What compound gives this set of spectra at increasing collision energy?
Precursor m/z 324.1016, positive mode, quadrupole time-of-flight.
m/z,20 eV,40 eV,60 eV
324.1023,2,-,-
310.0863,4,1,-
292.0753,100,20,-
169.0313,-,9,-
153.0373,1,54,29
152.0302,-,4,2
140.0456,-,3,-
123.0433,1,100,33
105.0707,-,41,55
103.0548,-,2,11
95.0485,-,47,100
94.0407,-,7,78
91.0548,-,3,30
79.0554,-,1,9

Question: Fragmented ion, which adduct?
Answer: [M+H]+
Question: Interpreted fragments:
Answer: 292.0753 C13H14N3O3S+; 153.0373 C8H9OS+; 105.0707 C8H9+; 103.0548 C8H7+; 94.0407 C4H4N3+; 91.0548 C7H7+
Question: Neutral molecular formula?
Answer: C14H17N3O4S
Question: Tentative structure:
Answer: c1c(S(=O)(=O)Nc2cc(C(=O)OC)nn2C)ccc(C)c1C
Question: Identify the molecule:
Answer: methyl 5-(3,4-dimethylbenzenesulfonamido)-1-methyl-1H-pyrazole-3-carboxylate
